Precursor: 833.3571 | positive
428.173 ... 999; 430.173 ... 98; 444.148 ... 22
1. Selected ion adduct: [2M+Na]+
2. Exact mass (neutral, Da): 405.1835
3. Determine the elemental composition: C19H27N5O3S
4. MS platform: Bruker timsTOF Pro 2
5. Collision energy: 40 eV
6. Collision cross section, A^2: 270.0
